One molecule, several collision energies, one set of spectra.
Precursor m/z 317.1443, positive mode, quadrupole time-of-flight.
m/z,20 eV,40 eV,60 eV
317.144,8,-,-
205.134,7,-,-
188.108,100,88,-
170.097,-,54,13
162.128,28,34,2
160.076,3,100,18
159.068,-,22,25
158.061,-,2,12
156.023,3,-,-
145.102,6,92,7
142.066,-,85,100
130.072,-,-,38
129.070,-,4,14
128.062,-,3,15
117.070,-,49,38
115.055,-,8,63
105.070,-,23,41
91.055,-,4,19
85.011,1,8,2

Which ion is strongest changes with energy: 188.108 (C12H14NO+) at the low end, 142.066 (C10H8N+) at the high end.
Ion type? [M+H]+
Exercise: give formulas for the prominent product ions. 188.108 C12H14NO+; 170.097 C12H12N+; 162.128 C11H16N+; 160.076 C10H10NO+; 159.068 C5H11N4S+; 158.061 C10H8NO+; 145.102 C11H13+; 142.066 C10H8N+
Predicted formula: C16H20N4OS
Structure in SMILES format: O=C(NC(C)c1csnn1)N1CCc2cc(CC)ccc2C1
